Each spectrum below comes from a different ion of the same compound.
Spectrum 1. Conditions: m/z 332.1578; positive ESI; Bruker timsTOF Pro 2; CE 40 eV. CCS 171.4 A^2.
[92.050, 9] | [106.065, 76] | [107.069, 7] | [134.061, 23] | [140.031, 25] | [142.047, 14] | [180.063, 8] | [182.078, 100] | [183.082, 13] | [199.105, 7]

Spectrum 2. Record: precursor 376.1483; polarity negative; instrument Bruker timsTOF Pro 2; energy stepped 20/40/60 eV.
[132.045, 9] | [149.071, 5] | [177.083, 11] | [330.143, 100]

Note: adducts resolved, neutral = 331.1505 from 332.1578 as [M+H]+; 331.1501 from 376.1483 as [M+HCOO]-.
FORMULA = C18H19F2N3O
FRAGMENTS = from the [M+HCOO]- precursor, 330.143 C18H18F2N3O-, 177.083 C10H10FN2-, 149.071 C8H9N2O-, 132.045 C8H6NO-
SMILES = O=C(CCc1cccnc1)NC1CCN(c2ccc(F)cc2F)C1
NAME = N-[1-(2,4-difluorophenyl)pyrrolidin-3-yl]-3-(pyridin-3-yl)propanamide
